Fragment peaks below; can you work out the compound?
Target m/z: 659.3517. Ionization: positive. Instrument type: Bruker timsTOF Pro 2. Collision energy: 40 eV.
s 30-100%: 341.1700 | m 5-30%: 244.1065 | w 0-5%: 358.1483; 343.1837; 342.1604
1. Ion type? [2M+Na]+
2. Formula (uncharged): C15H22N6O2
3. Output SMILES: CCOc1cc(N2CCCC(O)(Cc3nncn3C)C2)ncn1
4. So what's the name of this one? 1-(6-ethoxypyrimidin-4-yl)-3-[(4-methyl-4H-1,2,4-triazol-3-yl)methyl]piperidin-3-ol
